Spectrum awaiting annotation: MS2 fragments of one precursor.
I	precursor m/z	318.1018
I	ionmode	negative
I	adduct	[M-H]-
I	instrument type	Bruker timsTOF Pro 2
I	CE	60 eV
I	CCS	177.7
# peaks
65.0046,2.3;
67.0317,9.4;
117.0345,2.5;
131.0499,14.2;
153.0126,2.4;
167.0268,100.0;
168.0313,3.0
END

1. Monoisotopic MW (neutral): 319.1088
2. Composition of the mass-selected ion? C16H17ClN3O2-
3. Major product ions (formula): 167.0268 C9H8ClO-, 131.0499 C9H7O-, 67.0317 C3H3N2-
4. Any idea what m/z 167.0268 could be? C9H8ClO-
5. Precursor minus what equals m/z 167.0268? C7H9N3O
6. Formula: C16H18ClN3O2
7. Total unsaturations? 9
8. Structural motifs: amide, benzene ring, pyrazole, aryl chloride
9. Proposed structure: Clc1ccc2c(c1)CC(C(=O)NCCCn1cccn1)CO2
